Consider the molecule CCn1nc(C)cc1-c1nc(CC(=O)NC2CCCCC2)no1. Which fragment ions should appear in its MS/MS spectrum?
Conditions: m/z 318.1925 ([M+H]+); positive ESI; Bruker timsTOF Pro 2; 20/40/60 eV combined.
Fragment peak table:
108.056 (rel. int. 4.6) 109.040 (rel. int. 84.3) 111.092 (rel. int. 12.1) 121.077 (rel. int. 6.1) 126.030 (rel. int. 4.8) 137.072 (rel. int. 38.2) 163.062 (rel. int. 6.3) 164.083 (rel. int. 9.0) 165.079 (rel. int. 5.4) 180.078 (rel. int. 19.2) 191.094 (rel. int. 5.3) 193.109 (rel. int. 7.0) 208.084 (rel. int. 5.0) 219.089 (rel. int. 33.5) 236.115 (rel. int. 59.4) 318.193 (rel. int. 100.0)
CCS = 187.5
